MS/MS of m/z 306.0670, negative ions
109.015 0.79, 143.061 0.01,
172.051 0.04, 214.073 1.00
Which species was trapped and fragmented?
[M-H]-
Formula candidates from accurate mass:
C10H7F2N9O (+0.4 ppm), C12H13N5O3S (+1.2 ppm), C14H14ClN3O3 (+6.2 ppm); 60 CHNOPSFCl formulas within 10 ppm
Best-fit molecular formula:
C12H13N5O3S
Canonical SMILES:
O=C(Nc1nnc[nH]1)c1cccc(N2CCCS2(=O)=O)c1
Record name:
3-(1,1-dioxo-1lambda6,2-thiazolidin-2-yl)-N-(4H-1,2,4-triazol-3-yl)benzamide
Instrument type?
Bruker timsTOF Pro 2
Collision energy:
40 eV
CCS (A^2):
171.8
